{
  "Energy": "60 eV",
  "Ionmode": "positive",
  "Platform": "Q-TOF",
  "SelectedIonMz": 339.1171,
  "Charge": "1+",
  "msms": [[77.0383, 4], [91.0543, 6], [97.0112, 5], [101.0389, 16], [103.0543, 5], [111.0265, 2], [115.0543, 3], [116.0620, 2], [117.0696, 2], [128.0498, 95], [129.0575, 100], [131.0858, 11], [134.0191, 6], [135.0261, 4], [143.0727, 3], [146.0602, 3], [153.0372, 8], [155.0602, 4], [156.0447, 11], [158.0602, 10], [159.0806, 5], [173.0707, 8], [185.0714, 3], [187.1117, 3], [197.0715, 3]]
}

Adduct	[M+H]+
Formula	C19H18N2O2S
Fragments	156.0447 C10H6NO+; 129.0575 C9H7N+; 128.0498 C9H6N+
Diagnostic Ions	77.0383 = phenyl
Smiles	CC1(CNC(=O)c2cnc3ccccc3c2)OCCc2sccc21
